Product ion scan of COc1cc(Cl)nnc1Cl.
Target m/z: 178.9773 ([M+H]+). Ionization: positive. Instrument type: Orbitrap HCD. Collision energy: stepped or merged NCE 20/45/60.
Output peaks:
66.0211:4
68.0129:6
72.9837:23
73.9790:36
86.9631:5
128.9848:6 (C4H2ClN2O+)
178.9774:100 (C5H5Cl2N2O+)
